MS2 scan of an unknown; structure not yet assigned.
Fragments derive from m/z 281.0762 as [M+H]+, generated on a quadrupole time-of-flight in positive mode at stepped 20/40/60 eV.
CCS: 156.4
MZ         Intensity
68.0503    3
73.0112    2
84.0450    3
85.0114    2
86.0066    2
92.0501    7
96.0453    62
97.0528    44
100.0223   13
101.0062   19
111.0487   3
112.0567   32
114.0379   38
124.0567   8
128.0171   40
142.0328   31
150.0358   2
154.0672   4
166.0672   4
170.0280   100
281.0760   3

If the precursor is [M+H]+, then M = 281.0762 - 1.0073 = 280.0689 Da.
Of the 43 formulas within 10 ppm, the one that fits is C13H13FN2O2S (+2.7 ppm, RDBE 8).
Which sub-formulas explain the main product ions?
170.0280 C7H8NO2S+, loss of C6H6FN
154.0672 C8H9FNO+, loss of C5H5NOS
124.0567 C7H7FN+, loss of C6H7NO2S
112.0567 C6H7FN+, loss of C7H7NO2S
97.0528 C5H7NO+, loss of C8H7FNOS
68.0503 C4H6N+, loss of C9H8FNO2S
Bond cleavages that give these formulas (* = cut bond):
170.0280 *C(=O)CSCc1cc(C)no1
154.0672 *CC(=O)Nc1ccccc1F
112.0567 *Nc1ccccc1F
97.0528 *Cc1cc(C)no1
These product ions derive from Cc1cc(CSCC(=O)Nc2ccccc2F)on1, molecular formula C13H13FN2O2S.
